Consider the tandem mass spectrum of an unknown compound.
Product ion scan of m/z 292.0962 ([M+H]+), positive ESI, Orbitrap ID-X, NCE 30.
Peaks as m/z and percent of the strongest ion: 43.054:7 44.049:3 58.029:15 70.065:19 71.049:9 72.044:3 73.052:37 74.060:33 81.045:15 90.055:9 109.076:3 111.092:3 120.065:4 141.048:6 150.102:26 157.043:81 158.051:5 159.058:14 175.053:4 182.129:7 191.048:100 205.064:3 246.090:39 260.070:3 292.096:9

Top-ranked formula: C10H17N3O5S. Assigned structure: COCC(NS(=O)(=O)c1cnc(C(C)C)[nH]1)C(=O)O.
